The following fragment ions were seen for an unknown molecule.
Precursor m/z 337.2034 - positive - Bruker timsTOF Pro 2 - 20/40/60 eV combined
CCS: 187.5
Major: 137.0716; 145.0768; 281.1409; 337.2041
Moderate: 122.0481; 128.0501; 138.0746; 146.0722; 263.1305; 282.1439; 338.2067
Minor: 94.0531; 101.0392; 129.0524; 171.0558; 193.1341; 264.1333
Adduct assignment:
[M+H]+
Identify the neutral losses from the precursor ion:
C4H8 (butene) to 281.1409
Give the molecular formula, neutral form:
C20H24N4O
Which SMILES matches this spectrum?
c1ccc2nc(NC(=O)c3cc(C(C)C)n(C(C)(C)C)n3)ccc2c1
